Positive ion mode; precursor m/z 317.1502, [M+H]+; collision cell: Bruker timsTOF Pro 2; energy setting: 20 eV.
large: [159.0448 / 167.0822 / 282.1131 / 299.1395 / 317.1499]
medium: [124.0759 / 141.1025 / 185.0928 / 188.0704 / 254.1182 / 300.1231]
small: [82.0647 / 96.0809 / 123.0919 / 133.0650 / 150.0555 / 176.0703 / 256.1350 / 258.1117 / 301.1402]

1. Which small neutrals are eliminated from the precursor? H2O (water) to 299.1395
2. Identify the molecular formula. C17H20N2O4
3. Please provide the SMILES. Cc1c(C(=O)N2CCCC(O)(CC(N)=O)C2)oc2ccccc12
